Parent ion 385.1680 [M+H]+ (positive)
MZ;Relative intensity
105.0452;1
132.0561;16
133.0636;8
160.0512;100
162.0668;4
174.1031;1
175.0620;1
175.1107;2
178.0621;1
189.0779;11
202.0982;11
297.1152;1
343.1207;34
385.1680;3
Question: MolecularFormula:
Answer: C20H21FN4O3
Question: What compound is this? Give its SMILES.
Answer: Cc1nc2c(cnn2C(C)C)cc1C(=O)NCC(C(=O)O)c1ccc(F)cc1
Question: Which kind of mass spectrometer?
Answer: Bruker timsTOF Pro 2
Question: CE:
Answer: 40 eV
Question: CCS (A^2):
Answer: 195.5
